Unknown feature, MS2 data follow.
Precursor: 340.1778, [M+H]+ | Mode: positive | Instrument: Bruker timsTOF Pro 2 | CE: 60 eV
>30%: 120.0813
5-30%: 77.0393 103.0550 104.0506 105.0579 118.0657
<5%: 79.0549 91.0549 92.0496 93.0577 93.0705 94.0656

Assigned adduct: [M+H]+. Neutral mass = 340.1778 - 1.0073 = 339.1705 Da.
Of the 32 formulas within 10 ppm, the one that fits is C18H21N5O2 (+2.9 ppm, RDBE 11).
Product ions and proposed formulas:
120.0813 C8H10N+, loss of C10H12N4O2
118.0657 C8H8N+, loss of C10H14N4O2
105.0579 C7H7N+, loss of C11H15N4O2
104.0506 C7H6N+, loss of C11H16N4O2
103.0550 C8H7+, loss of C10H15N5O2
91.0549 C7H7+, loss of C11H15N5O2
77.0393 C6H5+, loss of C12H17N5O2; phenyl
Correct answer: Cc1nc(C#N)c(N2CCN(C(=O)CN(C)c3ccccc3)CC2)o1 with formula C18H21N5O2
